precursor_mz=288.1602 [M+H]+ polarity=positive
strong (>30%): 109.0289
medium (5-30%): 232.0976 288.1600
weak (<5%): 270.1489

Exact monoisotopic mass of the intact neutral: 287.1521
Candidate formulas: C8H23FN5O3P (+2.3 ppm), C17H21NO3 (+2.7 ppm), C12H21F4NO2 (+7.2 ppm), C12H19F2N5O (-9.9 ppm); 17 CHNOPSFCl formulas within 10 ppm
What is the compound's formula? C17H21NO3
Annotated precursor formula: C17H22NO3+
Assign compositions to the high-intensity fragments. 232.0976 C13H14NO3+, 109.0289 C6H5O2+
What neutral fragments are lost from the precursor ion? C4H8 (butene) to 232.0976
What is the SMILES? COc1ccc(C(C)(C)C)cc1NC(=O)c1ccc(C)o1
Instrument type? Bruker timsTOF Pro 2
Which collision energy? stepped 20/40/60 eV
CCS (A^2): 172.2
